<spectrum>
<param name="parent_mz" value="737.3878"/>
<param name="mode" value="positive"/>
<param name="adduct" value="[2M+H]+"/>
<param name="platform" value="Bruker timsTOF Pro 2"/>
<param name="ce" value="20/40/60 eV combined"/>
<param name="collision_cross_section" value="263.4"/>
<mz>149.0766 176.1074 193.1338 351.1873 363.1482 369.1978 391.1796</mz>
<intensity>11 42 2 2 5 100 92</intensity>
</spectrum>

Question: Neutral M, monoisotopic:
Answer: 368.1900
Question: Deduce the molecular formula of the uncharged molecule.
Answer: C22H25FN2O2
Question: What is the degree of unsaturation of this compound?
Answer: 11
Question: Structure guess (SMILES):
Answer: C(=O)(Nc1cccc(CNC(=O)C2(c3cccc(F)c3)CCC2)c1)C(C)C
